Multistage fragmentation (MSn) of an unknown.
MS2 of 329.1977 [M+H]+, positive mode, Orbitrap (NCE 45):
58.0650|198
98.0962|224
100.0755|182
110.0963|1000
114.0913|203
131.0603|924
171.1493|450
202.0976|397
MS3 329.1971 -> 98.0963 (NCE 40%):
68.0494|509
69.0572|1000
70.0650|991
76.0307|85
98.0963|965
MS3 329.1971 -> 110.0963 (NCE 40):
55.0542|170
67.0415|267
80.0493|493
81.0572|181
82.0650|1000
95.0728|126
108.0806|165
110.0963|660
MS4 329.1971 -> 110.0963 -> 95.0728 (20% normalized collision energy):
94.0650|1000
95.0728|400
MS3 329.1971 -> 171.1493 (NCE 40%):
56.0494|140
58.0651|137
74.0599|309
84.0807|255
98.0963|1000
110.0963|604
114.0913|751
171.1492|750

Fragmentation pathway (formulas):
C18H25N4O2+ -(C12H13N3O2)-> C6H12N+
C18H25N4O2+ -(C11H13N3O2)-> C7H12N+ -(CH3)-> C6H9N+
C18H25N4O2+ -(C9H6N2O)-> C9H19N2O+
FORMULA: C18H24N4O2
SMILES: CCN1CCC2OCCN(C(=O)Cc3ccc4cn[nH]c4c3)C2C1
